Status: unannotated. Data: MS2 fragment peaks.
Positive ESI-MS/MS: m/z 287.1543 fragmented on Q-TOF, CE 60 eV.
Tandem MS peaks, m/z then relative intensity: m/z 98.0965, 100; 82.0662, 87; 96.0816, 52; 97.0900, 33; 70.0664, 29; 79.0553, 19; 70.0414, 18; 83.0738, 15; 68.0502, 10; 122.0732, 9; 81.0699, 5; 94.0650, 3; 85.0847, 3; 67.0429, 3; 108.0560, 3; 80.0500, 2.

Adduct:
[M+H]+
Fragmentation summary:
98.0965 C6H12N+, 97.0900 C6H11N+, 96.0816 C6H10N+, 82.0662 C5H8N+, 70.0664 C4H8N+
The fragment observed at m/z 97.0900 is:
C6H11N+
If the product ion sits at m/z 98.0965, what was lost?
C6H11N3O2S
Write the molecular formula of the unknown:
C12H22N4O2S
List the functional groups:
sulfonamide; piperidine
Please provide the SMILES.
CCCCS(=O)(=O)N1CCCC(Cn2cncn2)C1
